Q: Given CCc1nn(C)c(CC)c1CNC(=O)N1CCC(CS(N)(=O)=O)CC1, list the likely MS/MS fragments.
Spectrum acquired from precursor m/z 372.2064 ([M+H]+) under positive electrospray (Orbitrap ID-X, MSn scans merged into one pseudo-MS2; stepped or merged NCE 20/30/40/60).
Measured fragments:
strong (>30%): 83.0603 [C4H7N2+] 111.0916 [C6H11N2+] 123.0916 [C7H11N2+] 135.0916 [C8H11N2+] 139.1229 [C8H15N2+] 151.1229 [C9H15N2+] 194.1288 [C10H16N3O+]
medium (5-30%): 56.0131 [C2H2NO+]
